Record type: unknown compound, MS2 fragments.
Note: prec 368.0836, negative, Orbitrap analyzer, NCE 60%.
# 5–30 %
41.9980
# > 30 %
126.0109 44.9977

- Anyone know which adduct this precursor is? [M+HCOO]-
- Exact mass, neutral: 323.0859
- List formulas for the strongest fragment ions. 41.9980 CNO-
- Interpret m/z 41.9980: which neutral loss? C15H19ClN2O2S
- Fingerprint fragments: 41.9980 = cyanate
- Write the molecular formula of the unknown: C15H18ClN3OS
- Unsaturation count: 8
- Structure, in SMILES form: C(NC(=O)Nc1ccc(Cl)cc1)C(c1cccs1)N(C)C
